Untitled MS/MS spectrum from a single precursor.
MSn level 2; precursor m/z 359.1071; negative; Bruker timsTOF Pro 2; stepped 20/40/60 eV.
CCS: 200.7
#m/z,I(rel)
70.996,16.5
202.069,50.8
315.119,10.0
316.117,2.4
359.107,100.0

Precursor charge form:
[M-H]-
Mass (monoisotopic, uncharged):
360.1144
What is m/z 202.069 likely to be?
C12H12NS-
Name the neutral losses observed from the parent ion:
CO2 (carbon dioxide) to 315.119
Suggest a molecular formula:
C18H20N2O4S
Q: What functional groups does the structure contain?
carboxylic acid; amide; benzene ring; morpholine; thiazole
Proposed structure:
CCc1ccc(-c2nc(C)c(C(=O)N3CCOC(C(=O)O)C3)s2)cc1
